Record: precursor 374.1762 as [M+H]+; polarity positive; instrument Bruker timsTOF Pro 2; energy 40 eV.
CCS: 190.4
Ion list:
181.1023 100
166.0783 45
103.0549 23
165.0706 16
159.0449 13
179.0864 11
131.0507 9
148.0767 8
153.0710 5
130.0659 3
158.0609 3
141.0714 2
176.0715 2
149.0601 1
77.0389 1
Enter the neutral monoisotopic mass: 373.1678
Q: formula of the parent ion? C24H24NO3+
Interpreted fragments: 181.1023 C14H13+; 179.0864 C14H11+; 159.0449 C10H7O2+; 131.0507 C9H7O+; 103.0549 C8H7+
Which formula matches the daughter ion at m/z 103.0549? C8H7+
Which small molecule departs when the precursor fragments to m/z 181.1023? C10H11NO3
MolecularFormula: C24H23NO3
rdbe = 14
Which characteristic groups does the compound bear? carboxylic acid, amide, benzene ring
In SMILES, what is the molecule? O=C(CCc1ccccc1C(=O)O)NC(Cc1ccccc1)c1ccccc1
